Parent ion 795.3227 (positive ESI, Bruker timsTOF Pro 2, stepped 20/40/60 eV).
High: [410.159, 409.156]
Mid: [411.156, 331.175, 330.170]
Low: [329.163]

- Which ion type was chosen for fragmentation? [2M+Na]+
- Elemental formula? C21H26N2O3S
- Which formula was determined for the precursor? C42H52N4NaO6S2+
